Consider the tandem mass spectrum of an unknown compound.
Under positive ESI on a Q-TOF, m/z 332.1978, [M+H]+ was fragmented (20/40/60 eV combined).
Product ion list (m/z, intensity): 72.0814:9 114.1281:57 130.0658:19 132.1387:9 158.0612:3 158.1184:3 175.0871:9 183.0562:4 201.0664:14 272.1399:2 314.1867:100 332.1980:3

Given [M+H]+, one obtains M = 332.1978 - 1.0073 = 331.1905 Da.
A 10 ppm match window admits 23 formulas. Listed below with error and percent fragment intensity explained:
C9H27FN7O3P +2.5 ppm, 91%
C18H25N3O3 +2.8 ppm, 98%
C14H29F3NO2P +5.2 ppm, 91%
Of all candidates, C18H25N3O3 explains the product ions best (+2.8 ppm, RDBE 8).
Explaining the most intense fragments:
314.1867 C18H24N3O2+, loss of water (H2O)
201.0664 C11H9N2O2+, loss of C7H17NO
175.0871 C10H11N2O+, loss of C8H15NO2
132.1387 C7H18NO+, loss of C11H8N2O2
130.0658 C9H8N+, loss of C9H18N2O3
114.1281 C7H16N+, loss of C11H10N2O3
72.0814 C4H10N+, loss of C14H16N2O3
Product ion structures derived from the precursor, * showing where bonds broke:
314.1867 *C(C)(C)CN(C(=O)NCc1cc(=O)[nH]c2ccccc12)C(C)C
201.0664 *C(=O)NCc1cc(=O)[nH]c2ccccc12
175.0871 *NCc1cc(=O)[nH]c2ccccc12
132.1387 *N(CC(C)(C)O)C(C)C
Answer: C18H25N3O3, C(NC(=O)N(CC(C)(C)O)C(C)C)c1cc(=O)[nH]c2ccccc12
